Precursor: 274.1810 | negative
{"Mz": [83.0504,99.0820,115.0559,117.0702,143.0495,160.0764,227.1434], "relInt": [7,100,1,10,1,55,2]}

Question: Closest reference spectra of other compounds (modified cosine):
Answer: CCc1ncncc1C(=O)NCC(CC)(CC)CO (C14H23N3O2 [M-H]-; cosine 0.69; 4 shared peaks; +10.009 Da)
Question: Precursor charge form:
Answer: [M-H]-
Question: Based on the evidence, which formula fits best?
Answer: C17H25NO2
Question: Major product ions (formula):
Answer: 160.0764 C10H10NO-, 117.0702 C9H9-, 99.0820 C6H11O-, 83.0504 C5H7O-
Question: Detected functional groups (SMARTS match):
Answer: amide, alcohol, benzene ring
Question: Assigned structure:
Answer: CCC(CC)(CO)CNC(=O)C1CC1c1ccccc1
Question: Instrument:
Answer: Bruker timsTOF Pro 2
Question: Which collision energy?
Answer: 40 eV
Question: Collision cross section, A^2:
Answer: 175.3
